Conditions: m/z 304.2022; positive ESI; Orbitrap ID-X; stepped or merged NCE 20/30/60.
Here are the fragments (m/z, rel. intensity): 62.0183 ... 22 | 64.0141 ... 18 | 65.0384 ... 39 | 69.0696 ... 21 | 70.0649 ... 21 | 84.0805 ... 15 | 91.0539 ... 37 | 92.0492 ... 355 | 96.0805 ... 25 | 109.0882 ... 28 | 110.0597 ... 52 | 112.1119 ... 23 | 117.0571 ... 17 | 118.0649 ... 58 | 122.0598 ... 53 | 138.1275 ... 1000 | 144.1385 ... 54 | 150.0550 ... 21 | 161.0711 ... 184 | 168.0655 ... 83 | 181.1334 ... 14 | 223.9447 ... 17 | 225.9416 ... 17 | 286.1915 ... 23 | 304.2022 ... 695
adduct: [M+H]+
formula: C17H25N3O2
smiles: COc1cc(C)cnc1C(=O)NCC1CCN(C2CC2)CC1
name: N-[(1-cyclopropylpiperidin-4-yl)methyl]-3-methoxy-5-methylpyridine-2-carboxamide
